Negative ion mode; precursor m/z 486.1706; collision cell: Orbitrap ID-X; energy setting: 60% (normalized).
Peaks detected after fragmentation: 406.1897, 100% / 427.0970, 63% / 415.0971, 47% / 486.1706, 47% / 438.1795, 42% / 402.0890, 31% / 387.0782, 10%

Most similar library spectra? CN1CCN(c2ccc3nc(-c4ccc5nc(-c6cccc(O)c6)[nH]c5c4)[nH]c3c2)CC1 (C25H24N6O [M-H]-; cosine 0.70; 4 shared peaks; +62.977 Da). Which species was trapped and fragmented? [M-H]-. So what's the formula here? C25H25N7O2S. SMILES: CN1CCN(c2ccc3nc(-c4ccc5nc(-c6ccc(S(N)(=O)=O)cc6)[nH]c5c4)[nH]c3c2)CC1.
